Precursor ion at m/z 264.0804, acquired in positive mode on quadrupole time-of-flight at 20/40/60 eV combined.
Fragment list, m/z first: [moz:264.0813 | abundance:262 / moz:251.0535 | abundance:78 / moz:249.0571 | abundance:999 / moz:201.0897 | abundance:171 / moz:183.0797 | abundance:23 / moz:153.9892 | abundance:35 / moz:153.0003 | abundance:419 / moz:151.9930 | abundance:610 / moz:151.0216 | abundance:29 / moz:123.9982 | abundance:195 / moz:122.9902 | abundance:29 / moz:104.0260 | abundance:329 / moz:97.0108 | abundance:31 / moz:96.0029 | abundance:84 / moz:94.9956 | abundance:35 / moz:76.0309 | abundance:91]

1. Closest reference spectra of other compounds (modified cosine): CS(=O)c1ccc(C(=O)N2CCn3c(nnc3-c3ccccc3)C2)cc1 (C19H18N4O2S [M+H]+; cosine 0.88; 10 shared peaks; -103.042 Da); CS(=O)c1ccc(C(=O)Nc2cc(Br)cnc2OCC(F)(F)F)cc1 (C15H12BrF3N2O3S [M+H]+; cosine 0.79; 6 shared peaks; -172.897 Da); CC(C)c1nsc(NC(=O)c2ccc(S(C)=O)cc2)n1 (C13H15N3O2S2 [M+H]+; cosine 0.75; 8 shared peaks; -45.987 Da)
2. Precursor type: [M+H]+
3. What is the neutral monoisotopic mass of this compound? 263.0728
4. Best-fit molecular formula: C12H13N3O2S
5. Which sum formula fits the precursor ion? C12H14N3O2S+
6. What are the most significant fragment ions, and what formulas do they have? 249.0571 C11H11N3O2S+; 201.0897 C11H11N3O+; 153.0003 C7H5O2S+
7. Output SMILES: Cc1n[nH]cc1NC(=O)c1ccc(S(C)=O)cc1
